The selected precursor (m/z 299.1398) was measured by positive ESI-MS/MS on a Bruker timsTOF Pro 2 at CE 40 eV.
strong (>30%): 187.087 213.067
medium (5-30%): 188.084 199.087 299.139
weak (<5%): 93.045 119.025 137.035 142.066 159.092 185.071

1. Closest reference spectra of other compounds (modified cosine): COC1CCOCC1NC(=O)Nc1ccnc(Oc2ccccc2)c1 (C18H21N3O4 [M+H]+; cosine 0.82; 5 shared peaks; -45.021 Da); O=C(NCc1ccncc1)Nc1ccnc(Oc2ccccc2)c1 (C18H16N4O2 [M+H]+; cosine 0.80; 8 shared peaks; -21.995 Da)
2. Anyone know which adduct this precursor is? [M+H]+
3. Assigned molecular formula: C17H18N2O3
4. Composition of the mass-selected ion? C17H19N2O3+
5. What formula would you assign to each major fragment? 213.067 C12H9N2O2+, 199.087 C12H11N2O+, 187.087 C11H11N2O+, 185.071 C11H9N2O+, 93.045 C5H5N2+
6. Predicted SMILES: O=C(Nc1ccc(Oc2ccccc2)nc1)C1CCCOC1
7. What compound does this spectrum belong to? N-(6-phenoxypyridin-3-yl)oxane-3-carboxamide
